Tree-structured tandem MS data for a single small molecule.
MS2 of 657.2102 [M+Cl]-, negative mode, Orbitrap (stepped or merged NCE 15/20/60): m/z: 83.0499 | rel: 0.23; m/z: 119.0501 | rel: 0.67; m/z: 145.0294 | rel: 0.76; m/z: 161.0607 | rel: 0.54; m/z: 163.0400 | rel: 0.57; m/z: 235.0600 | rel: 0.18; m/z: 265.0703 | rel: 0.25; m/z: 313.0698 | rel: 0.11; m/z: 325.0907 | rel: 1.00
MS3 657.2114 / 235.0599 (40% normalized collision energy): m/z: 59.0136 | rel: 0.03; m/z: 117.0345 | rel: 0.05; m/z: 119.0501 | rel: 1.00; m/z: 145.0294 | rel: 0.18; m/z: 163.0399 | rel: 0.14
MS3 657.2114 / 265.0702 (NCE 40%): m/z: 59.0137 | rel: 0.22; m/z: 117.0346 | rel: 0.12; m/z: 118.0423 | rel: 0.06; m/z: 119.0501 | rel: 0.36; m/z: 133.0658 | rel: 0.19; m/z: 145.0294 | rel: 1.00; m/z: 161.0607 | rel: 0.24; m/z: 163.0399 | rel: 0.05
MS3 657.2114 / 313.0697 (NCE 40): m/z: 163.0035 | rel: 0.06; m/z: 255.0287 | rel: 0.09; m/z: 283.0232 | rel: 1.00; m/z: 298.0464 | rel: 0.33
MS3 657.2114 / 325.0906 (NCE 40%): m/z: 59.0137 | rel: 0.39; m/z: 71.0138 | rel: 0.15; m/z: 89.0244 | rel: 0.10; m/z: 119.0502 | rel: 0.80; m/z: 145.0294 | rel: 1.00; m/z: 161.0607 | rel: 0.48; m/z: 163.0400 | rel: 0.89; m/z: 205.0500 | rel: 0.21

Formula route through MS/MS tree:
C34H38ClO11-, minus C22H27ClO6 gives C12H11O5-
C34H38ClO11-, minus C21H25ClO5 gives C13H13O6-
C34H38ClO11-, minus C19H21ClO3 gives C15H17O8-
What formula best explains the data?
C34H38O11
Into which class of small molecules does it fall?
Diarylheptanoids / Linear diarylheptanoids
Report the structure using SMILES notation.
O=C(CCc1ccc(O)cc1)CC(CCc1ccc(O)cc1)OC1OC(COC(=O)C=Cc2ccc(O)cc2)C(O)C(O)C1O
